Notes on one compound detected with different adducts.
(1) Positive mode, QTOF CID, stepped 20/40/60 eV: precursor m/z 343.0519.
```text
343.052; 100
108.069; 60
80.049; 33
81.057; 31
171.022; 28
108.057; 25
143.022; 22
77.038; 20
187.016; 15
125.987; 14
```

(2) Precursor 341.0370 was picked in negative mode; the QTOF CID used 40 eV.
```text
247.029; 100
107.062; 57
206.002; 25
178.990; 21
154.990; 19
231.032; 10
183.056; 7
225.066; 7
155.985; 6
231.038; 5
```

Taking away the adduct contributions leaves 342.0446 from 343.0519 as [M+H]+; 342.0443 from 341.0370 as [M-H]-.
FORMULA: C14H15ClN2O4S
FRAGMENTS: from the [M+H]+ precursor, 171.022 C6H7N2O2S+; 108.069 C6H8N2+; 80.049 C5H6N+; 77.038 C6H5+
SMILES: COc1cc(S(=O)(=O)Nc2cccc(C)n2)c(OC)cc1Cl
NAME: 4-chloro-2,5-dimethoxy-N-(6-methylpyridin-2-yl)benzene-1-sulfonamide
